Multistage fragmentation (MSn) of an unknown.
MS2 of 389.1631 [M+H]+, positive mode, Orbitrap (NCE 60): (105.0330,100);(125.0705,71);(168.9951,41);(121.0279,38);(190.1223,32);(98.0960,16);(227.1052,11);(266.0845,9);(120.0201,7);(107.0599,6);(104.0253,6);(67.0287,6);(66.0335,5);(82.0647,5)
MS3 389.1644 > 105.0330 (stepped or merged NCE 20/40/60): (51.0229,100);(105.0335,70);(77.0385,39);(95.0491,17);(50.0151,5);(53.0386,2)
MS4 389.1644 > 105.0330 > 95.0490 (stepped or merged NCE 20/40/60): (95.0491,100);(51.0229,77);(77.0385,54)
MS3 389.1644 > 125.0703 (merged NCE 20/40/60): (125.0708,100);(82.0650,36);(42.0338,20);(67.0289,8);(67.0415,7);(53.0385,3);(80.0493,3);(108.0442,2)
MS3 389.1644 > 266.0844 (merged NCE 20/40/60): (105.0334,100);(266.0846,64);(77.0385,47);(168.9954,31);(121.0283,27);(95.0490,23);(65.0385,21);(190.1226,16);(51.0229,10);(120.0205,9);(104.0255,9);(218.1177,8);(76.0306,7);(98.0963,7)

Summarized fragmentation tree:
C19H25N4O3S+ -(C12H20N4O2S)-> C7H5O+
C19H25N4O3S+ -(C6H9N3)-> C13H16NO3S+
Which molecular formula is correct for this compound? C19H24N4O3S
Top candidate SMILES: Cc1cc(C)nc(NC(=O)c2cccc(S(=O)(=O)N3CCCCCC3)c2)n1
Common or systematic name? 3-(azepan-1-ylsulfonyl)-N-(4,6-dimethylpyrimidin-2-yl)benzamide
